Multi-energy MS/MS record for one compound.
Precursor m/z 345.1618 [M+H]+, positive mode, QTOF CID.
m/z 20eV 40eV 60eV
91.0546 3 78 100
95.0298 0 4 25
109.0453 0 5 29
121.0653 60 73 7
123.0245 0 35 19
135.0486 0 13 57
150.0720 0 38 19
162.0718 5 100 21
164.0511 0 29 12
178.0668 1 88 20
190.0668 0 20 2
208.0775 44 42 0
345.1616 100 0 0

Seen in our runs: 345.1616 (C19H22FN2O3+) tops the low-energy scan, 91.0546 (C7H7+) tops the high-energy scan.
Q: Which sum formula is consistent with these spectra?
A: C19H21FN2O3
Q: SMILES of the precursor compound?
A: COc1ccccc1CNC(=O)c1cc(F)ccc1N1CCOCC1
